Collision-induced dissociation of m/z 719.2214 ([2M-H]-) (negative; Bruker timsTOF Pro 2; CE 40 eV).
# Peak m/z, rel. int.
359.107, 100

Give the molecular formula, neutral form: C18H20N2O4S. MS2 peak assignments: 359.107 C18H19N2O4S-.
